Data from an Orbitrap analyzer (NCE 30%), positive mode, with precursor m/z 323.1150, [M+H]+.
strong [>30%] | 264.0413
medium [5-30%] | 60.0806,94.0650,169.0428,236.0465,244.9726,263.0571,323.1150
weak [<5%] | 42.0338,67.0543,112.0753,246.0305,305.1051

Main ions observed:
305.1051 C12H16F3N4S+; 264.0413 C9H9F3N3OS+; 263.0571 C9H10F3N4S+; 246.0305 C9H7F3N3S+; 236.0465 C8H9F3N3S+; 112.0753 C6H10NO+; 94.0650 C6H8N+; 60.0806 C3H10N+
What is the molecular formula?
C12H17F3N4OS
Please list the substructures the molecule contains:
amide; piperidine; trifluoromethyl
Give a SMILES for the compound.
CCCNC(=O)C1CCCN(c2nc(C(F)(F)F)ns2)C1
